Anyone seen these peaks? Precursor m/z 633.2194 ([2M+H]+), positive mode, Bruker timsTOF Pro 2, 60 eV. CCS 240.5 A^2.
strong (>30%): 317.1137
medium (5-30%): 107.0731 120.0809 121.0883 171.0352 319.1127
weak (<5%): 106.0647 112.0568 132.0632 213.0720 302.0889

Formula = C14H18F2N2O2S
Fragments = 132.0632 C6H8F2N+; 120.0809 C8H10N+
Smiles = CN(C)c1cccc(S(=O)(=O)N2CC3(CCC3(F)F)C2)c1
